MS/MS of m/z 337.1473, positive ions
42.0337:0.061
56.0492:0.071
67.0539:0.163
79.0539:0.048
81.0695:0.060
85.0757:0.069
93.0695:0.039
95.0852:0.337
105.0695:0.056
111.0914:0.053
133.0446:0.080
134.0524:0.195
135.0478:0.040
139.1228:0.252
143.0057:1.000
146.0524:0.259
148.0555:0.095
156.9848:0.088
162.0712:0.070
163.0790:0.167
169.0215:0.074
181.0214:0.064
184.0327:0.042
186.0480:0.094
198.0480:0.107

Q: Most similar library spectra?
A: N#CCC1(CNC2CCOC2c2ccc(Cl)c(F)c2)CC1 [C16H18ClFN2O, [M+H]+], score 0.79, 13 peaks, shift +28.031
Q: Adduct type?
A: [M+H]+
Q: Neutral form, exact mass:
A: 336.1405
Q: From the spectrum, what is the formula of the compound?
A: C18H22ClFN2O
Q: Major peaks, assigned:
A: 146.0524 C10H7F+; 143.0057 C7H5ClF+; 95.0852 C7H11+
Q: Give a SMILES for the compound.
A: CC1(C#N)CCC(NC2CCOC2c2ccc(Cl)c(F)c2)CC1
Q: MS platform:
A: Orbitrap ID-X
Q: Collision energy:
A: NCE 60%
